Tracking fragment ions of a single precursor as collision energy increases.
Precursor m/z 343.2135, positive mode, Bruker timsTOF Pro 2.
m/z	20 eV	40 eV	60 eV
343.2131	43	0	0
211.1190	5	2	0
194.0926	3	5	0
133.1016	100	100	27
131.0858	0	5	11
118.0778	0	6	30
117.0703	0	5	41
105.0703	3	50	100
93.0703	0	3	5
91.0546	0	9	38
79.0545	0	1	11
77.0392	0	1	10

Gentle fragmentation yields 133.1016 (C10H13+) as the main ion, while stronger fragmentation makes 105.0703 (C8H9+) the main ion.
Question: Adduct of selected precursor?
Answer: [M+H]+
Question: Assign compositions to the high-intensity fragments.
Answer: 133.1016 C10H13+; 131.0858 C10H11+; 118.0778 C9H10+; 117.0703 C9H9+; 105.0703 C8H9+; 91.0546 C7H7+; 79.0545 C6H7+; 77.0392 C6H5+
Question: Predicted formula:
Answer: C19H26N4O2
Question: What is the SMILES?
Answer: [nH]1c(N2CCN(Cc3ccc(C(C)C)cc3)CC2)cc(=O)n(C)c1=O
